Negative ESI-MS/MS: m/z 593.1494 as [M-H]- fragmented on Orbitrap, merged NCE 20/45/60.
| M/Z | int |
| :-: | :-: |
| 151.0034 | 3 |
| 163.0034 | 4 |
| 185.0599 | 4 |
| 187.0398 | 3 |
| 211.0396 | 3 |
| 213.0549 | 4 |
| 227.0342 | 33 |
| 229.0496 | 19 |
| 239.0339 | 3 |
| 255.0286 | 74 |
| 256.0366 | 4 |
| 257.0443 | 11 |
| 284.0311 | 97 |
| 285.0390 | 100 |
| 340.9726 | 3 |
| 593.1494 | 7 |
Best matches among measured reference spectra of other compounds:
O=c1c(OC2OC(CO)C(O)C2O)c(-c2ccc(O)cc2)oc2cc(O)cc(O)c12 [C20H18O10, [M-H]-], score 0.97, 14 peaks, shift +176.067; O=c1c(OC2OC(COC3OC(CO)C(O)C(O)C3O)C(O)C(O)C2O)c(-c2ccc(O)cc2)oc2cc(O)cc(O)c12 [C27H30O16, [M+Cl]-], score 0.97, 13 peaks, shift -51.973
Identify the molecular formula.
C27H30O15
Which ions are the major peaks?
285.0390 C15H9O6-; 284.0311 C15H8O6-; 257.0443 C14H9O5-; 256.0366 C14H8O5-; 255.0286 C14H7O5-
Hydrogen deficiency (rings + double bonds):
13
To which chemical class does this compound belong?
Phenylpropanoids and polyketides > Flavonoids > Flavonoid glycosides
NP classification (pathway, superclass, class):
Shikimates and Phenylpropanoids; Flavonoids; Flavonols
Present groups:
phenol, alcohol, glycoside, benzene ring
Write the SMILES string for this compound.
CC1OC(OCC2OC(Oc3c(-c4ccc(O)cc4)oc4cc(O)cc(O)c4c3=O)C(O)C(O)C2O)C(O)C(O)C1O
Detected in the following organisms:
Ginkgo biloba, Camellia sinensis, among others
